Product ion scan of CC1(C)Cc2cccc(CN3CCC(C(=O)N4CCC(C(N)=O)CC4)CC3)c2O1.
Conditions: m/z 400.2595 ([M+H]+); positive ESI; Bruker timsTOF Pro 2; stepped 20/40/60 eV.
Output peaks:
# big peaks [>30%]
161.097, 400.262
# mid-size peaks [5-30%]
91.055, 119.050, 272.165
# small peaks [<5%]
105.071
